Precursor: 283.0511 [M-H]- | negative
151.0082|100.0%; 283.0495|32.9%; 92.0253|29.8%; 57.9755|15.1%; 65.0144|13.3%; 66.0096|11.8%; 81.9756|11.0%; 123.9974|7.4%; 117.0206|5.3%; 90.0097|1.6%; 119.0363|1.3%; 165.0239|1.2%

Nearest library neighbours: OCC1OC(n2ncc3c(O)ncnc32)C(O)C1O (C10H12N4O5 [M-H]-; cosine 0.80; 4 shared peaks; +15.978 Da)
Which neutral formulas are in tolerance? C10H12N4O4S (+1.6 ppm), C7H13FN4O5S (-2.4 ppm), C12H13ClF4O (-2.6 ppm); 25 CHNOPSFCl formulas within 5 ppm
Formula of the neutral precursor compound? C10H12N4O4S
Which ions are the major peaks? 151.0082 C5H3N4S-
Predicted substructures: alcohol; imidazole; pyrimidine
Inferred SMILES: OCC1OC(n2cnc3c(=S)nc[nH]c32)C(O)C1O
Which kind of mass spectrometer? Orbitrap ID-X, MSn scans merged into one pseudo-MS2
Which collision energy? NCE 20/40/45/60 merged
